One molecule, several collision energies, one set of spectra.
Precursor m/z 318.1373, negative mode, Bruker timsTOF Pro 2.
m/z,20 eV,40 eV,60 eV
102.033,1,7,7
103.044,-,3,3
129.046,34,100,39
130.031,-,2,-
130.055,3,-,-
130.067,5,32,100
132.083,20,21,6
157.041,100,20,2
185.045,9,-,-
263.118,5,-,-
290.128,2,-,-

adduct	[M-H]-
fragments	132.083 C9H10N-, 130.067 C9H8N-
formula	C18H17N5O
smiles	Cc1cccc2c1N(C(=O)Cc1ccc(-n3cnnn3)cc1)CC2
